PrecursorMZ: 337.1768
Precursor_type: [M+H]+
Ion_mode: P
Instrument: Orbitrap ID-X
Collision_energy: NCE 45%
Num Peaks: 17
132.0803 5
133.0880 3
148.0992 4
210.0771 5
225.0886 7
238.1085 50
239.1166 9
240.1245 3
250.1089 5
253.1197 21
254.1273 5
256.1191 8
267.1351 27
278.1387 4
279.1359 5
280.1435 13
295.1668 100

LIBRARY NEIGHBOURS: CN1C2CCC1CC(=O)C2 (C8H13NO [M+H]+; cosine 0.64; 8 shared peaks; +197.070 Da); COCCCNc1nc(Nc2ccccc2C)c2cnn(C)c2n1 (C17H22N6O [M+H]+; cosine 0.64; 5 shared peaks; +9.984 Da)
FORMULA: C18H20N6O
GROUPS: amide; aniline nitrogen; benzene ring; imidazole; pyrimidine
SMILES: n1cnc(Nc2ccc(N(C(C)=O)C3CC3)cc2)c2ncn(CC)c12
